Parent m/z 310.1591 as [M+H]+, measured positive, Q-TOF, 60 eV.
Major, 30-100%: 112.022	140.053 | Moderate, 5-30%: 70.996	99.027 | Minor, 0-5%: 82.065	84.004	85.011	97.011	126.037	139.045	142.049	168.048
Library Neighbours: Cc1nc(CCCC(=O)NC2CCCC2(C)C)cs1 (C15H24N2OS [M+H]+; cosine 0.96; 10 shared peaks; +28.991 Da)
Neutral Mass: 309.1511
Formula: C15H23N3O2S
Precursor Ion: C15H24N3O2S+
Groups: amide, lactam, thiazole
Smiles: CCN1CCCN(C(=O)CCCc2csc(C)n2)CC1=O
